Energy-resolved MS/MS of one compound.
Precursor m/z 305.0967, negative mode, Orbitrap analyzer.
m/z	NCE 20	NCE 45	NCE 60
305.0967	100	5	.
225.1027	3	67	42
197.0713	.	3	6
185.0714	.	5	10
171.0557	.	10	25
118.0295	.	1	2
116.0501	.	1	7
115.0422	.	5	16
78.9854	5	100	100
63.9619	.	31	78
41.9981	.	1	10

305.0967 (C15H17N2O3S-) is most intense at low collision energy but is overtaken by 78.9854 (CH3O2S-) at high collision energy.
Adduct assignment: [M-H]-
What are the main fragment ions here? 225.1027 C14H13N2O-, 171.0557 C10H7N2O-, 115.0422 C8H5N-, 78.9854 CH3O2S-, 63.9619 O2S-, 41.9981 CNO-
Provide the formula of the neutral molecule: C15H18N2O3S
Annotation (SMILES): CS(=O)(=O)C1CCCN(C(=O)c2ccc3cc[nH]c3c2)C1
